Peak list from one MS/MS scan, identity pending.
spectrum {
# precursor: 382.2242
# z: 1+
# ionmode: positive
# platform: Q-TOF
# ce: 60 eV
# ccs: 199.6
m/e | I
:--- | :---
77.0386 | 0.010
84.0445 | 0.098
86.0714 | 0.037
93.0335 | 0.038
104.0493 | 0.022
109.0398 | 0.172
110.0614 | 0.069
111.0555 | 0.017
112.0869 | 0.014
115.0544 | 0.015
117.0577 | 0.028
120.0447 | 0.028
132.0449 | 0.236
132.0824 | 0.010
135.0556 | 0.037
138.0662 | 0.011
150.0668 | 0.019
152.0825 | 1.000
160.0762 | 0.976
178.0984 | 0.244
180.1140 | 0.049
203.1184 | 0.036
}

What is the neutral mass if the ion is [M+H]+? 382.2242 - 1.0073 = 381.2169 Da.
35 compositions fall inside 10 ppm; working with C21H27N5O2 (+1.2 ppm; RDBE 11).
MS2 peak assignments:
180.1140 C9H14N3O+, loss of C12H14N2O
178.0984 C9H12N3O+, loss of C12H16N2O
160.0762 C10H10NO+, loss of C11H18N4O
152.0825 C7H10N3O+, loss of C14H18N2O
135.0556 C7H7N2O+, loss of C14H21N3O
132.0449 C8H6NO+, loss of C13H22N4O
109.0398 C5H5N2O+, loss of C16H23N3O
Formula C21H27N5O2 - structure CCOc1cc(C)nc(N2CCN(CCCc3nc4ccccc4o3)CC2)n1.
